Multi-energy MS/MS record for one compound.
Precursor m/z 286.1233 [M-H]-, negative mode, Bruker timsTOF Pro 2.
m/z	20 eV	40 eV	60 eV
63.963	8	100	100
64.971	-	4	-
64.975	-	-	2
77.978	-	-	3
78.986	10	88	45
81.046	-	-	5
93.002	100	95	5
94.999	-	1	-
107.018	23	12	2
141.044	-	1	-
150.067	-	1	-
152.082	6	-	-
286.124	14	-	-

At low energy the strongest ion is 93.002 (C2H5O2S-), but at high energy 63.963 (O2S-) outgrows it.
1. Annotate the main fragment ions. 107.018 C3H7O2S-; 93.002 C2H5O2S-; 78.986 CH3O2S-; 63.963 O2S-
2. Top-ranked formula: C12H21N3O3S
3. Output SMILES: CCS(=O)(=O)CC(C)NC(=O)c1cc(C)nn1CC
